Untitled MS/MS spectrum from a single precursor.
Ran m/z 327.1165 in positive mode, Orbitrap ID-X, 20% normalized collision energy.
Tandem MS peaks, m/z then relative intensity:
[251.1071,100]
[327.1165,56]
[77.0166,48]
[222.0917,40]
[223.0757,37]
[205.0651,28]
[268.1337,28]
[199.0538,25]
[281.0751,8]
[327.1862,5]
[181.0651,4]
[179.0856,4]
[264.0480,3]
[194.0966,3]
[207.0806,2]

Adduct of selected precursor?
[M+H]+
Neutral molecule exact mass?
326.1089
Which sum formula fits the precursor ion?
C18H19N2O2S+
Interpreted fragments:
251.1071 C17H15O2+, 223.0757 C15H11O2+, 222.0917 C15H12NO+, 205.0651 C15H9O+, 77.0166 CH5N2S+
Give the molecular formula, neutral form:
C18H18N2O2S
Calc. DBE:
11
Structural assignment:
CCOC(=O)C1=C(C)NC(=S)NC1c1ccc2ccccc2c1
